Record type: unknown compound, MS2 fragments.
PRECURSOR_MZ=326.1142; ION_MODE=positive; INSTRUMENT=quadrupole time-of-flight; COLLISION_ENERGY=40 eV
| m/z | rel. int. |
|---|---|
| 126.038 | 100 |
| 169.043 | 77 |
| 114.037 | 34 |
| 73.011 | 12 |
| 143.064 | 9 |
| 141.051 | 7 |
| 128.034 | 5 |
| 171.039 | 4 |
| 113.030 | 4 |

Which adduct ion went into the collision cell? [M+H]+
Chemical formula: C15H17F2N3OS
Elucidated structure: c1(C)cnc(CCNC(=O)NCCc2cc(F)cc(F)c2)s1
Compound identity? 1-[2-(3,5-difluorophenyl)ethyl]-3-[2-(5-methyl-1,3-thiazol-2-yl)ethyl]urea
